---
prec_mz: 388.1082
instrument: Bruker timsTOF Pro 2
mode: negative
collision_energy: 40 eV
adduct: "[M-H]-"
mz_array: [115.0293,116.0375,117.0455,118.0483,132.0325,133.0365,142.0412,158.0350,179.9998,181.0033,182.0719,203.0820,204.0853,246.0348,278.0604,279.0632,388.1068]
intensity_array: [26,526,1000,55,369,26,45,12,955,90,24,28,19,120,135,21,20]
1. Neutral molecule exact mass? 389.1158
2. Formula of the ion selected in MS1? C17H18N5O4S-
3. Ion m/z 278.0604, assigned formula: C12H12N3O3S-
4. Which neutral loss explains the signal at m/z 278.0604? C5H6N2O
5. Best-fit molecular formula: C17H19N5O4S
6. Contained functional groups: methoxy, sulfonamide, pyridine, pyrrolidine
7. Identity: 3-cyclopropyl-5-[(2R,4S)-4-methoxy-1-{1H-pyrrolo[2,3-b]pyridine-3-sulfonyl}pyrrolidin-2-yl]-1,2,4-oxadiazole
8. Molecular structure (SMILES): COC1CC(c2nc(C3CC3)no2)N(S(=O)(=O)c2c[nH]c3ncccc23)C1
